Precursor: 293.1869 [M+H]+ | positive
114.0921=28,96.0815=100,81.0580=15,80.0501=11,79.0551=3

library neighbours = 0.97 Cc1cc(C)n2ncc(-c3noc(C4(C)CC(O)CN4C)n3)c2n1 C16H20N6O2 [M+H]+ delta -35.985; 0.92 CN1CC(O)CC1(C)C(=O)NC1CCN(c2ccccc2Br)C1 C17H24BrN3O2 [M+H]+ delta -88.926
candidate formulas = C16H24N2O3 (+3.2 ppm), C11H25ClN6O (+6.1 ppm), C13H28N2O3S (-8.4 ppm); 14 CHNOPSFCl formulas within 10 ppm
formula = C16H24N2O3
fragments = 114.0921 C6H12NO+, 96.0815 C6H10N+, 81.0580 C5H7N+, 80.0501 C5H6N+
smiles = CCOc1cccc(CNC(=O)C2(C)CC(O)CN2C)c1
instrument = Bruker timsTOF Pro 2
collision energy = 60 eV
ccs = 176.2
